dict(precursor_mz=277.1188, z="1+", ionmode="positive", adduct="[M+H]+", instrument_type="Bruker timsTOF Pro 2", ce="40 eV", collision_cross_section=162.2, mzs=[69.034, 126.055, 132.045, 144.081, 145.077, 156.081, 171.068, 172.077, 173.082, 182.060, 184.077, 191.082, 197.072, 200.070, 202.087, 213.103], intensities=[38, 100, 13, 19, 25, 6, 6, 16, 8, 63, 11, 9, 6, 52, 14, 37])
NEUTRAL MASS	276.1110
FORMULA	C14H16N2O4
PRECURSOR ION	C14H17N2O4+
FRAGMENTS	213.103 C13H13N2O+; 200.070 C12H10NO2+; 182.060 C12H8NO+; 172.077 C11H10NO+; 145.077 C9H9N2+; 144.081 C10H10N+; 126.055 C6H8NO2+; 69.034 C4H5O+
NAME	2-{3-[1-(methylcarbamoyl)cyclopropaneamido]phenyl}acetic acid
SMILES	C1(C(=O)NC)(C(=O)Nc2cccc(CC(=O)O)c2)CC1
